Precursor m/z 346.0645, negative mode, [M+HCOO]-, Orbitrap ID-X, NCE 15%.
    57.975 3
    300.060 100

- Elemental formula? C10H15N5O2S2
- Detected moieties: amide; thioether; piperidine
- Which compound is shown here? 1-{[(5-amino-1,3,4-thiadiazol-2-yl)sulfanyl]acetyl}piperidine-4-carboxamide
- Annotated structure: NC(=O)C1CCN(C(=O)CSc2nnc(N)s2)CC1
